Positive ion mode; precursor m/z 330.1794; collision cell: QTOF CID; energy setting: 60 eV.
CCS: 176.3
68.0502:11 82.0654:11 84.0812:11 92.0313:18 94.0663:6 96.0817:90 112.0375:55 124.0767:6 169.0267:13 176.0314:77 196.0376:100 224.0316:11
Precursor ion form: [M+H]+
What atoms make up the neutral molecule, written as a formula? C16H22F3N3O
Which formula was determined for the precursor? C16H23F3N3O+
Fragmentation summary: 176.0314 C7H5F3NO+, 124.0767 C7H10NO+, 112.0375 C3H5F3N+, 96.0817 C6H10N+, 92.0313 C3H4F2N+, 84.0812 C5H10N+, 82.0654 C5H8N+, 68.0502 C4H6N+
Diagnostic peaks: 84.0812 = tetrahydropyridinium (piperidine type)
Putative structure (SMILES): Cc1ccc(NC2CCN(CC(=O)NCC(F)(F)F)CC2)cc1
Putative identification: 2-{4-[(4-methylphenyl)amino]piperidin-1-yl}-N-(2,2,2-trifluoroethyl)acetamide
